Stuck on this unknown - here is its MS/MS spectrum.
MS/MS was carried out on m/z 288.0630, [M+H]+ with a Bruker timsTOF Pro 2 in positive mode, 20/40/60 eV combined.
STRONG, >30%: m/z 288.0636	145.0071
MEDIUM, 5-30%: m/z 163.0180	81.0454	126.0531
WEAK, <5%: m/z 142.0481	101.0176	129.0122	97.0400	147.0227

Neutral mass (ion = [M+H]+): 288.0630 - 1.0073 = 287.0557 Da.
Of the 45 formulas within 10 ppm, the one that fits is C8H12F3N3O3S (+2.0 ppm, RDBE 3).
What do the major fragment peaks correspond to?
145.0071 C4H5N2O2S+, loss of C4H8F3NO
142.0481 C4H7F3NO+, loss of C4H6N2O2S
126.0531 C4H7F3N+, loss of C4H6N2O3S
Parts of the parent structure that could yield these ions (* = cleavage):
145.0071 *S(=O)(=O)c1cn(C)cn1
142.0481 *N(C)CC(O)C(F)(F)F
126.0531 *C(CN(*)C)C(F)(F)F
Thus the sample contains N,1-dimethyl-N-(3,3,3-trifluoro-2-hydroxypropyl)-1H-imidazole-4-sulfonamide (C8H12F3N3O3S), drawn as CN(CC(O)C(F)(F)F)S(=O)(=O)c1cn(C)cn1.
